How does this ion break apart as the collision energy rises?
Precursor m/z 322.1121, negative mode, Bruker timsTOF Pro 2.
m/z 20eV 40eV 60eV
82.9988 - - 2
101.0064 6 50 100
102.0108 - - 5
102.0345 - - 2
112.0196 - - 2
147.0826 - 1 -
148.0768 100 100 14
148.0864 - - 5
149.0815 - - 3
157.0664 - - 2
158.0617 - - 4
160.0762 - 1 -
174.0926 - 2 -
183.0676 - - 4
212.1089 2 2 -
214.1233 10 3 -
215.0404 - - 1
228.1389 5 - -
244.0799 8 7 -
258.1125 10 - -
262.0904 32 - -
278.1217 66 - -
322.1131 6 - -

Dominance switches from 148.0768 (C9H10NO-) to 101.0064 (C4H5OS-) across the collision energy range.
{"adduct": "[M-H]-", "fragments": "278.1217 C15H20NO2S-; 262.0904 C14H16NO2S-; 214.1233 C14H16NO-; 148.0768 C9H10NO-; 101.0064 C4H5OS-", "formula": "C16H21NO4S", "smiles": "CCc1ccccc1C(=O)N1CCC(C(=O)O)(S(C)=O)CC1"}
